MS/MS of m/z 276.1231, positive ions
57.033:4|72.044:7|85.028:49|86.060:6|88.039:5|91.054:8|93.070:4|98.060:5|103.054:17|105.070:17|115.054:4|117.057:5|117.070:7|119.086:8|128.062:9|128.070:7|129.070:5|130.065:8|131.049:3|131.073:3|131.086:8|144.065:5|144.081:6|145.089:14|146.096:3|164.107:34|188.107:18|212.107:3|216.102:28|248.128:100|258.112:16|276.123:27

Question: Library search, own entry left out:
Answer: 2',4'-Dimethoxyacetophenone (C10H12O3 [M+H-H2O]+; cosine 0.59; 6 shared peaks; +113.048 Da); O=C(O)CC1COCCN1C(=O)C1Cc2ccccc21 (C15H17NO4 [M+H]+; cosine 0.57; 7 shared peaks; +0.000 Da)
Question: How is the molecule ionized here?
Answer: [M+H]+
Question: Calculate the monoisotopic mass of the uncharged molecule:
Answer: 275.1158
Question: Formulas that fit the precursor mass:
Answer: C15H17NO4 (+0.2 ppm), C13H19F2NOS (+1.0 ppm), C8H17N7O2S (-2.3 ppm), C10H20F3NO2S (-3.1 ppm), C16H13N5 (-4.6 ppm); 11 CHNOPSFCl formulas within 5 ppm
Question: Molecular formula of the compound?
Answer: C15H17NO4
Question: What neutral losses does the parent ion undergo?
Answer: H2O (water) to 258.112, CO (carbon monoxide) to 248.128, C2H4O2 (acetic acid) to 216.102
Question: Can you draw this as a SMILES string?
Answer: O=C(O)CC1CN(C(=O)C2Cc3ccccc32)CCO1
Question: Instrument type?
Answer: Orbitrap ID-X, MSn scans merged into one pseudo-MS2
Question: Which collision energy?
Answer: NCE 15/20/40/60 merged
